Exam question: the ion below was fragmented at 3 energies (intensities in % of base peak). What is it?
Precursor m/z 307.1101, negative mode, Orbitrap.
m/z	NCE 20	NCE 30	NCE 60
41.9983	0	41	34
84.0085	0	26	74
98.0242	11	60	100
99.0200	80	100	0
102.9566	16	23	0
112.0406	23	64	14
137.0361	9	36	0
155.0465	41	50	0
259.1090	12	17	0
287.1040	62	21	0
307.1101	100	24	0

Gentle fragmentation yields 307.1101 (C15H16FN2O4-) as the main ion, while stronger fragmentation makes 98.0242 (C4H4NO2-) the main ion.
{"adduct": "[M-H]-", "fragments": "287.1040 C15H15N2O4-; 259.1090 C14H15N2O3-; 155.0465 C6H7N2O3-; 137.0361 C6H5N2O2-; 112.0406 C5H6NO2-; 99.0200 C3H3N2O2-; 98.0242 C4H4NO2-; 84.0085 C3H2NO2-", "formula": "C15H17FN2O4", "smiles": "COC(CNC(=O)CN1C(=O)CCC1=O)c1cccc(F)c1"}
